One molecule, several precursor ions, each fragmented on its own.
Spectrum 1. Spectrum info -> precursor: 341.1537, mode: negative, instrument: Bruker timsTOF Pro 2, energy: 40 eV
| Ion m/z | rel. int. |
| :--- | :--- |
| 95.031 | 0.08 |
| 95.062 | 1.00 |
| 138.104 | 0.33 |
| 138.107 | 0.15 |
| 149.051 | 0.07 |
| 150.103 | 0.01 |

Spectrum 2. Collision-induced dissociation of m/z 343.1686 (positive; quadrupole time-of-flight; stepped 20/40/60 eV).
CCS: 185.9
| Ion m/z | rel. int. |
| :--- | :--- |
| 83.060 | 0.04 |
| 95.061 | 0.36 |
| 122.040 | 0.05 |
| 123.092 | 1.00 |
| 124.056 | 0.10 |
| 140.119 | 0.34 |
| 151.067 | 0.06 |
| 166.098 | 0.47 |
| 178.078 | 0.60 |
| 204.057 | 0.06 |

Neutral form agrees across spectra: 342.1610 from 341.1537 as [M-H]-, 342.1613 from 343.1686 as [M+H]+.
1. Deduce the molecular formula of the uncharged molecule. C17H19FN6O
2. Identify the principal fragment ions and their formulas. from the [M+H]+ precursor, 178.078 C9H9FN3+, 166.098 C8H12N3O+, 140.119 C7H14N3+, 123.092 C7H11N2+, 95.061 C5H7N2+
3. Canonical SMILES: Cc1cc(CC(C)NC(=O)Nc2cnn(-c3ccccc3F)c2)n[nH]1
